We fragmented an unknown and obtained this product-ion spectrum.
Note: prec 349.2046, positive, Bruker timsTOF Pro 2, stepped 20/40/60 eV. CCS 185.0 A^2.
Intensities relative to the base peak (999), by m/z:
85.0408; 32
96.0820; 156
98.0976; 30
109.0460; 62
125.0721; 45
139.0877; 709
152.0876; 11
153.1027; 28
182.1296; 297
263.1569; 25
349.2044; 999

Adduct [M+H]+ -> M = 349.2046 - 1.0073 = 348.1973 Da
Taking C18H25FN4O2 from the 31 candidates at 10 ppm (+3.4 ppm error, RDBE 8).
With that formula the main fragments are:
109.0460 C7H6F+, loss of C11H20N4O2; fluorobenzyl
98.0976 C6H12N+, loss of C12H14FN3O2
96.0820 C6H10N+, loss of C12H16FN3O2
85.0408 C3H5N2O+, loss of C15H21FN2O
Identified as CN(Cc1cccc(F)c1)C(=O)CN1CCC(N2CCNC2=O)CC1 (molecular formula C18H25FN4O2).
